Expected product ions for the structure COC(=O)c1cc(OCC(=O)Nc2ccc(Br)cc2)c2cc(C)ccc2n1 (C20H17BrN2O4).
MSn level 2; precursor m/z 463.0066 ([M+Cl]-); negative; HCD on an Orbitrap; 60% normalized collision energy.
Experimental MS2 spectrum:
157.0526 : 8
158.0602 : 16
216.0657 : 100 "C12H10NO3-"
